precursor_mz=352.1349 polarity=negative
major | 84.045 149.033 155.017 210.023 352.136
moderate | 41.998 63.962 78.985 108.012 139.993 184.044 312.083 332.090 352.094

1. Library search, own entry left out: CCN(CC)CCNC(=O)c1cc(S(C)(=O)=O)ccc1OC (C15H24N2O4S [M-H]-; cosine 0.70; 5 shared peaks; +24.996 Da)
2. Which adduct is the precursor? [M-H]-
3. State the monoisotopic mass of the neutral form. 353.1409
4. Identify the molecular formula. C16H23N3O4S
5. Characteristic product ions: 41.998 = cyanate
6. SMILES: CC(CN1CCCC1=O)NC(=O)NCc1ccc(S(C)(=O)=O)cc1
7. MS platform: Orbitrap ID-X
8. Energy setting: NCE 20/30/60 merged
